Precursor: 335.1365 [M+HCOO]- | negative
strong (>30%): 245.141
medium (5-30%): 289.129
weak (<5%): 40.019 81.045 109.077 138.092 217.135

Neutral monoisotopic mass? 290.1379. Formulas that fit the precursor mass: C14H18N4O3 (+1.4 ppm), C10H22F3N2O2P (+4.1 ppm), C9H19ClN8O (+4.4 ppm); 11 CHNOPSFCl formulas within 5 ppm. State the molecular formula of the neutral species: C14H18N4O3. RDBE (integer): 8. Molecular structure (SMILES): O=C(O)c1cn(C2CCN(C(=O)C3CC=CCC3)C2)nn1. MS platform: Orbitrap ID-X. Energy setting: NCE 15/20/60 merged.
